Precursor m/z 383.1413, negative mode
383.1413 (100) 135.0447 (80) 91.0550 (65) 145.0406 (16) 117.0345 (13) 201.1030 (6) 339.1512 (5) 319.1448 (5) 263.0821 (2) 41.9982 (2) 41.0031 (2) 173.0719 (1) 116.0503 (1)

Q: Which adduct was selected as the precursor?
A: [M-H]-
Q: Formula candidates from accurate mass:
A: C21H21FN2O4 (+0.1 ppm), C14H26F5O4P (-0.8 ppm), C16H24F4N2O2S (-2.3 ppm), C16H24N4O5S (+4.8 ppm); 60 CHNOPSFCl formulas within 5 ppm
Q: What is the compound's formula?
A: C21H21FN2O4
Q: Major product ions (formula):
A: 339.1512 C20H20FN2O2-; 201.1030 C12H13N2O-; 135.0447 C8H7O2-; 117.0345 C8H5O-; 91.0550 C7H7-
Q: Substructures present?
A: carboxylic acid, amide, benzene ring, piperidine, aryl fluoride
Q: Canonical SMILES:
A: O=C(c1ccccc1F)N1CCC(NC(=O)Cc2cccc(C(=O)O)c2)CC1
Q: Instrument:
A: Orbitrap ID-X, MSn scans merged into one pseudo-MS2
Q: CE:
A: stepped or merged NCE 20/30/40/60
